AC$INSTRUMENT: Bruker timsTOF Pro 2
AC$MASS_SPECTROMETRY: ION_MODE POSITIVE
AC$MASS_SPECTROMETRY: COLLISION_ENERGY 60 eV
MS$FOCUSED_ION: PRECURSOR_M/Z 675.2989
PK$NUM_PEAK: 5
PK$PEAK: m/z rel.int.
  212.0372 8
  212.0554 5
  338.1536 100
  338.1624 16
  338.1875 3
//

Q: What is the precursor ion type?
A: [2M+H]+
Q: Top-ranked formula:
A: C16H23N3O3S
Q: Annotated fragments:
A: 338.1536 C16H24N3O3S+, 212.0372 C9H10NO3S+
Q: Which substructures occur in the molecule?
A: amide; tertiary amine; sulfonamide; benzene ring; pyrrolidine
Q: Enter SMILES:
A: CCNS(=O)(=O)c1ccc(C(=O)N2CC3CN(C)CC3C2)cc1
